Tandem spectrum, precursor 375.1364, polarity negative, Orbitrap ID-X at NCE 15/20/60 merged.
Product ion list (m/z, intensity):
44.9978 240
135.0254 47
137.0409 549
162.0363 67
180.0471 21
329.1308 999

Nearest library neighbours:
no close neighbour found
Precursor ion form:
[M+HCOO]-
Neutral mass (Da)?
330.1380
Determine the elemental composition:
C18H19FN2O3
Annotate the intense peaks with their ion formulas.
329.1308 C18H18FN2O3-, 162.0363 C9H5FNO-, 137.0409 C8H6FO-, 135.0254 C8H4FO-
Can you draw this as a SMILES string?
O=C(NCC(CO)Cc1cccnc1)C1Cc2cc(F)ccc2O1
